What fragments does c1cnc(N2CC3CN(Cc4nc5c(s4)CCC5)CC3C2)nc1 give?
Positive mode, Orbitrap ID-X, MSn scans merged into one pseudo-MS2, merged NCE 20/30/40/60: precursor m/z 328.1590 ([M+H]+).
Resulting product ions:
over 30%: 138.0371 [C7H8NS+],191.1289 [C10H15N4+],97.0105
5 to 30%: 53.0385 [C4H5+],328.1584 [C17H22N5S+],44.9793,70.9949,68.9792,58.0649 [C3H8N+],67.0541 [C5H7+],108.0554 [C5H6N3+]
up to 5%: 111.0262,44.0494 [C2H6N+],122.0710 [C6H8N3+],94.0650 [C6H8N+],98.0183
